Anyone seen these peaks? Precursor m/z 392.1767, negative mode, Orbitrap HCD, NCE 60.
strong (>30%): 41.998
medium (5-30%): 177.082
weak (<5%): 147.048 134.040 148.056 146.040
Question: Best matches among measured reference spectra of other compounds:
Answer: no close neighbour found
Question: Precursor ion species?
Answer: [M-H]-
Question: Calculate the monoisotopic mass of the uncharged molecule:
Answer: 393.1853
Question: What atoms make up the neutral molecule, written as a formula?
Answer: C23H24FN3O2
Question: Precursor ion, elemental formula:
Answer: C23H23FN3O2-
Question: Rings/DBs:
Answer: 13
Question: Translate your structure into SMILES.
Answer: COCCn1cc(CC(=O)NCCc2c[nH]c3ccc(F)cc23)c2ccccc21
